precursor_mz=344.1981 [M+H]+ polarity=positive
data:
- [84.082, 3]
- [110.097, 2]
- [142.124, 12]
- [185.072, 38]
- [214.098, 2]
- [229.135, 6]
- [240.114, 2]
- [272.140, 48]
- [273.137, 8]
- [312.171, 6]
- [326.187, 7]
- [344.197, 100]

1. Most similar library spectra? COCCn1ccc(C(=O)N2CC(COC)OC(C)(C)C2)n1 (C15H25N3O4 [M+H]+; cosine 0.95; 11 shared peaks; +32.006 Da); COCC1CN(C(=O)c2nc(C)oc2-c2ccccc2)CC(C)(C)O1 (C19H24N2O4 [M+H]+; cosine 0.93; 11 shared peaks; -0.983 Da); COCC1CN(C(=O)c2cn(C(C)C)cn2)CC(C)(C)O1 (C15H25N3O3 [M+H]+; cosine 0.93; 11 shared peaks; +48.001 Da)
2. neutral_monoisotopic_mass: 343.1896
3. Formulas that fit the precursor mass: C16H26FN3O4 (+0.3 ppm), C19H25N3O3 (+3.6 ppm), C16H29ClF3NO (+5.4 ppm), C14H31F2N3S2 (-5.6 ppm), C12H30FN5OS2 (+9.4 ppm); 39 CHNOPSFCl formulas within 10 ppm
4. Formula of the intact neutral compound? C19H25N3O3
5. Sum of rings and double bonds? 9
6. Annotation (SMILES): COCC1CN(C(=O)c2cc(C)n(-c3ccccc3)n2)CC(C)(C)O1
7. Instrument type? Bruker timsTOF Pro 2
8. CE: 20 eV
9. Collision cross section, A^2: 186.6
